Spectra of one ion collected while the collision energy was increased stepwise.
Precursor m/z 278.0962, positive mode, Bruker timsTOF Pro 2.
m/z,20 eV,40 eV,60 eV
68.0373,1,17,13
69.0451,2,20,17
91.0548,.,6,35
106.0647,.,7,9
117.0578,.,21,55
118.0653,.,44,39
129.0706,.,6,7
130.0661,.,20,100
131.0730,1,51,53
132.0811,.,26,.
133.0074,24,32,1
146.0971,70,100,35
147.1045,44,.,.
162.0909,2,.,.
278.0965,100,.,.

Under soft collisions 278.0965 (C13H16N3O2S+) leads; under hard collisions 130.0661 (C9H8N+) leads.
{"adduct": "[M+H]+", "fragments": "147.1045 C10H13N+, 146.0971 C10H12N+, 133.0074 C3H5N2O2S+, 132.0811 C9H10N+, 131.0730 C9H9N+, 130.0661 C9H8N+, 118.0653 C8H8N+, 117.0578 C8H7N+", "formula": "C13H15N3O2S", "smiles": "CC1Cc2ccccc2N(S(=O)(=O)c2cn[nH]c2)C1", "name": "3-methyl-1-(1H-pyrazole-4-sulfonyl)-1,2,3,4-tetrahydroquinoline"}
